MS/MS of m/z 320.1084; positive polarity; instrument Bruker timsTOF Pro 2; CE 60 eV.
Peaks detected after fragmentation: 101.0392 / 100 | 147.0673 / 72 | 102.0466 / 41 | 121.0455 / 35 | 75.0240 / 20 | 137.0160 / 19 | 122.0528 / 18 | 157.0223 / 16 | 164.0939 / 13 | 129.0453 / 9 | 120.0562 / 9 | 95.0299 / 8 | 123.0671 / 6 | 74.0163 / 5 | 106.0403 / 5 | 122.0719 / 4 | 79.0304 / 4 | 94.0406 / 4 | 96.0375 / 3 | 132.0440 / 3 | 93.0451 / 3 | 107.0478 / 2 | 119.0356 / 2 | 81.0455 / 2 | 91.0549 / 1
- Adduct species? [M+H]+
- MONOISOTOPIC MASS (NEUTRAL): 319.1000
- Can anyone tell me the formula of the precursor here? C15H16ClFN5+
- Major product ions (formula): 147.0673 C7H7N4+, 121.0455 C8H6F+, 101.0392 C8H5+
- Identify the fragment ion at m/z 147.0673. C7H7N4+
- The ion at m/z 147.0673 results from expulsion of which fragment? C8H9ClFN
- Give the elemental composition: C15H15ClFN5
- DBE: 10
- Does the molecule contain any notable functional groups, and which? aniline nitrogen, benzene ring, pyrazole, pyrimidine, aryl fluoride, aryl chloride
- Annotated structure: Cn1ncc2c(NC(C)c3ccc(F)cc3Cl)nc(C)nc21
